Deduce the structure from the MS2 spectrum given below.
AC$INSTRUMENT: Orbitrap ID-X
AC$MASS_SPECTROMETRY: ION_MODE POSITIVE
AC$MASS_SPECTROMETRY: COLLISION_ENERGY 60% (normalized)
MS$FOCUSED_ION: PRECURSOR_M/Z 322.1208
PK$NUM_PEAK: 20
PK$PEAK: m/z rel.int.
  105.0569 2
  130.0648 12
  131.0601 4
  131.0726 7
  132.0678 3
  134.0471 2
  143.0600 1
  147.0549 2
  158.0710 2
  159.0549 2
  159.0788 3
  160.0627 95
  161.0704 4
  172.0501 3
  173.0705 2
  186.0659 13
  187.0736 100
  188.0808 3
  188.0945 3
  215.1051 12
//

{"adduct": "[M+H]+", "formula": "C15H19N3O3S", "groups": "aniline nitrogen; sulfonamide; benzene ring", "smiles": "c1(-c2ccc(OCC)nn2)cccc(NS(=O)(=O)CCC)c1"}
